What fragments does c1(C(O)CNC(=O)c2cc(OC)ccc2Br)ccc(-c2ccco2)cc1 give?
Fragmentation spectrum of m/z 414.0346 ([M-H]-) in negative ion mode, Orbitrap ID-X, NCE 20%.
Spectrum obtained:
m/z | intensidad
:--- | :---
78.918 | 100
228.066 | 59
41.998 | 50
200.071 | 35
187.039 | 16
414.036 | 14
143.049 | 10
269.977 | 4
